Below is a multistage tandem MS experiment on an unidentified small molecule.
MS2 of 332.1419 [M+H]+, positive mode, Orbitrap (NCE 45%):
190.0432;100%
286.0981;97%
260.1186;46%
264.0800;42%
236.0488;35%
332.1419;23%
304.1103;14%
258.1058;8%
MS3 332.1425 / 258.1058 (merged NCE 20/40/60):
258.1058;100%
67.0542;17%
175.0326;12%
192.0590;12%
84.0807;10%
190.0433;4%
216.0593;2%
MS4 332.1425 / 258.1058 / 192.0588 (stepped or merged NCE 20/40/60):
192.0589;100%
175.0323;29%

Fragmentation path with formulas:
C17H22N3O2S+, minus C3H6O2 gives C14H16N3S+, minus C5H6 gives C9H10N3S+
Which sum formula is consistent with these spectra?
C17H21N3O2S
Give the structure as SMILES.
O=C(OCC)C1CCc2sc3ncnc(NC4CCCC4)c3c21
